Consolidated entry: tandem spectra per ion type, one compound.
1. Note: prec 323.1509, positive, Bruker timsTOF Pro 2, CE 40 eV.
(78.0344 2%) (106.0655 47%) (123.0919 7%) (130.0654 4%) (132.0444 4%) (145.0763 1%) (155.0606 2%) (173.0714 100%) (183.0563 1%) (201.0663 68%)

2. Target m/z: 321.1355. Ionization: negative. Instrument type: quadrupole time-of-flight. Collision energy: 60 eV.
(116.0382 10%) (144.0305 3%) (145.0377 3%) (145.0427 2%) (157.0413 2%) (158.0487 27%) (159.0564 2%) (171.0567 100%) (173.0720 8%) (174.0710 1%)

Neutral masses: 322.1436 from 323.1509 as [M+H]+, 322.1428 from 321.1355 as [M-H]-.
1. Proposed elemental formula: C18H18N4O2
2. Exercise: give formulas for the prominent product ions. from the [M-H]- precursor, 173.0720 C10H9N2O-; 171.0567 C10H7N2O-; 158.0487 C9H6N2O-; 116.0382 C7H4N2-
3. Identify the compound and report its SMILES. CC(NC(=O)CCc1nc2ccccc2c(=O)[nH]1)c1ccccn1
4. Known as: 3-(4-oxo-3,4-dihydroquinazolin-2-yl)-N-[1-(pyridin-2-yl)ethyl]propanamide
